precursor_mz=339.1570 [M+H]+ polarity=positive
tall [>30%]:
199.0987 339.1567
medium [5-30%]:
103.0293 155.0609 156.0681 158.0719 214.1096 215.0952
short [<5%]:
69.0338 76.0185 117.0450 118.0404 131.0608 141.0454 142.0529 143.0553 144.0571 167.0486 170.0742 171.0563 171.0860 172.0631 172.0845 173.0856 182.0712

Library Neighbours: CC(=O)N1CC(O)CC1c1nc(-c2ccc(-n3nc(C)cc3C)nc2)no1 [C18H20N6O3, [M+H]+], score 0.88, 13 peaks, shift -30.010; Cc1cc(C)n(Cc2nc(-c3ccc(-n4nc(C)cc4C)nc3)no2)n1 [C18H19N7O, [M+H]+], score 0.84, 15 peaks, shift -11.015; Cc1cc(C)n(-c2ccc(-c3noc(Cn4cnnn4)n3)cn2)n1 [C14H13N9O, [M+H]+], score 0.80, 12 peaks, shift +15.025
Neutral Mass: 338.1491
Candidate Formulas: C19H21F3O2 (+1.1 ppm), C17H18N6O2 (+1.8 ppm), C14H28ClN2O3P (-8.5 ppm), C10H23N6O5P (+8.8 ppm); 56 CHNOPSFCl formulas within 10 ppm
Formula: C17H18N6O2
Rdbe: 12
Smiles: Cc1cc(C)n(-c2ccc(-c3noc(CNC(=O)C4CC4)n3)cn2)n1
Name: N-({3-[6-(3,5-dimethyl-1H-pyrazol-1-yl)pyridin-3-yl]-1,2,4-oxadiazol-5-yl}methyl)cyclopropanecarboxamide
Instrument: Bruker timsTOF Pro 2
Collision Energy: 20/40/60 eV combined
Ccs: 190.4
